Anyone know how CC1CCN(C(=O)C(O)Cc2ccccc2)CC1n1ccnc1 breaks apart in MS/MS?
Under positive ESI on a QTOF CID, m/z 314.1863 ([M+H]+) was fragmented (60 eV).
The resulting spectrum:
- Moderate: 69.0452 [C3H5N2+],69.0704 [C5H9+],79.0546 [C6H7+],82.0664 [C5H8N+],91.0548 [C7H7+]
- Intense: 77.0392 [C6H5+],98.0968 [C6H12N+],103.0546 [C8H7+]
Ion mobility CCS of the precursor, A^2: 168.6
